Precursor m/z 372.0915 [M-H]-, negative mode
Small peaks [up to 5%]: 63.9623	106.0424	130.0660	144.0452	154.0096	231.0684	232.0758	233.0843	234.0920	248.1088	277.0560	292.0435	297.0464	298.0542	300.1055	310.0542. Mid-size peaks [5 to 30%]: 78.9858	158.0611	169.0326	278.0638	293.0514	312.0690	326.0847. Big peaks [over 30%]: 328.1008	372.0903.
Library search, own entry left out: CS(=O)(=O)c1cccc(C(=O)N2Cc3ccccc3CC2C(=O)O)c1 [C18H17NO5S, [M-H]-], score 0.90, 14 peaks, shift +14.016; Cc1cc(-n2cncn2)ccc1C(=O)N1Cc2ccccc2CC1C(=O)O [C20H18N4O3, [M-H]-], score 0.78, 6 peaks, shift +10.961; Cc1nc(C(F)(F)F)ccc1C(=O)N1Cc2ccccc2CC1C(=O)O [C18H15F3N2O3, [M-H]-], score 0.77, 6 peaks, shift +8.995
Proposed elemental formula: C19H19NO5S
Best-matching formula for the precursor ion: C19H18NO5S-
What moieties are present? carboxylic acid, amide, sulfone, benzene ring
Connectivity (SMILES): Cc1ccc(S(C)(=O)=O)cc1C(=O)N1Cc2ccccc2CC1C(=O)O
Which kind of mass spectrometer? Bruker timsTOF Pro 2
CE: stepped 20/40/60 eV
CCS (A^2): 185.2
